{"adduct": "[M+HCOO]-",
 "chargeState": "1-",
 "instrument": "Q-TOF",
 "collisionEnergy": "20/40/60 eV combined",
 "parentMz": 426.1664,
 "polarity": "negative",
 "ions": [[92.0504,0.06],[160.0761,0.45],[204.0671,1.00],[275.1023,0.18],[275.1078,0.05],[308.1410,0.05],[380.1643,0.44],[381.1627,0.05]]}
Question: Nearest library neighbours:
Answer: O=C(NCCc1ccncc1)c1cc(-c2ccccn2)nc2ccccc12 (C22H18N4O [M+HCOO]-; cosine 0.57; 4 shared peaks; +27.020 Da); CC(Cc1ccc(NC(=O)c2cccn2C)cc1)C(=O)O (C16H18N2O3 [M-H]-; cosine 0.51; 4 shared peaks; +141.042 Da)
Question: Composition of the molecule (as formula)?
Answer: C21H23N3O4
Question: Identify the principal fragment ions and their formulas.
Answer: 380.1643 C21H22N3O4-, 275.1023 C14H15N2O4-, 204.0671 C11H10NO3-, 160.0761 C10H10NO-, 92.0504 C6H6N-
Question: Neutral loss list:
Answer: CH2O2 (formic acid from the adduct) to 380.1643
Question: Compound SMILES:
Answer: CC(OC(=O)c1cccc(N2CCCC2=O)c1)C(=O)NCCc1ccncc1
